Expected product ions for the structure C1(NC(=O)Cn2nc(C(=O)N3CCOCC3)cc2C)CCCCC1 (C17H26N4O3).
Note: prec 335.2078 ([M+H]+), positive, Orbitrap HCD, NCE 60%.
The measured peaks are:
strong (>30%): 236.1024 [C11H14N3O3+] 123.0547 [C6H7N2O+] 100.0751 [C5H10NO+] 98.0595 [C5H8NO+] 86.0595 [C4H8NO+]
medium (5-30%): 128.0701
